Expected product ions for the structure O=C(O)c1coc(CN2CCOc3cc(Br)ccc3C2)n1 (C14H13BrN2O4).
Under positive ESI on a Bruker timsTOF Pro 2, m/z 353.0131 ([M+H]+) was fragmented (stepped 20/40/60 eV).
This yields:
strong (>30%): 240.0020 [C10H11BrNO+]
medium (5-30%): 132.0571 [C9H8O+] 353.0133 [C14H14BrN2O4+] 134.0727 [C9H10O+]
weak (<5%): 184.9601 [C7H6BrO+] 210.9749 [C9H8BrO+] 131.0500 [C9H7O+] 169.0612 [C7H9N2O3+]
